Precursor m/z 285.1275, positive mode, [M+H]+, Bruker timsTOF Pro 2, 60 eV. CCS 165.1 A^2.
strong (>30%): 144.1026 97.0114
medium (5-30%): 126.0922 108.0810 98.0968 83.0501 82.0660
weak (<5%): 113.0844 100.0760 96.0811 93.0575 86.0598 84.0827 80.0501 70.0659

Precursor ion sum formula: C13H21N2O3S+. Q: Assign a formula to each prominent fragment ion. 144.1026 C7H14NO2+; 126.0922 C7H12NO+; 98.0968 C6H12N+; 97.0114 C5H5S+; 82.0660 C5H8N+. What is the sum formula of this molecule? C13H20N2O3S. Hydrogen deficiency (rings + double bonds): 5. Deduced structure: CC(C(=O)NCc1cccs1)N1CC(O)CC1CO.
